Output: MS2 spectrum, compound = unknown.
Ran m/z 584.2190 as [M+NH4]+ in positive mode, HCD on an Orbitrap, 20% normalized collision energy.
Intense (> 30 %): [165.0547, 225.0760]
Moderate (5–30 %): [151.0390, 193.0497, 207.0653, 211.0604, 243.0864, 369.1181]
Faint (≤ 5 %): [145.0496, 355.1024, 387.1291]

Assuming [M+NH4]+, subtracting the adduct gives 584.2190 - 18.0338 = 566.1852 Da for the neutral.
Formula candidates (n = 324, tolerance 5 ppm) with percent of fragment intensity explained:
C19H31ClN8O10 0.0 ppm, 100%
C25H28F6N2O6 0.0 ppm, 100%
C18H31N8O11P +0.3 ppm, 100%
C23H34O16 +0.9 ppm, 97%
Fragment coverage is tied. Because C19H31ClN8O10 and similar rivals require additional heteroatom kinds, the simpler C23H34O16 is chosen (+0.9 ppm; RDBE 7).
So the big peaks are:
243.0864 C11H15O6+, loss of C12H23NO10
225.0760 C11H13O5+, loss of C12H25NO11
211.0604 C10H11O5+, loss of C13H27NO11
207.0653 C11H11O4+, loss of C12H27NO12
193.0497 C10H9O4+, loss of C13H29NO12
165.0547 C9H9O3+, loss of C14H29NO13
151.0390 C8H7O3+, loss of C15H31NO13
Fragment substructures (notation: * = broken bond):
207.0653 *C(=O)CC1C(C(=O)OC)=COC(*)C1=CC
193.0497 *CC1C(C(=O)OC)=COC(O*)C1=CC
165.0547 *C1OC=C(C(=O)OC)C(*)C1=CC
The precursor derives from Methyl glucooleoside (C23H34O16), SMILES C(O)C1OC(OC2OC=C(C(=O)OC)C(CC(=O)OC3OC(CO)C(O)C(O)C3O)C2=CC)C(O)C(O)C1O.
Metabolite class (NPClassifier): Terpenoids / Monoterpenoids / Secoiridoid monoterpenoids
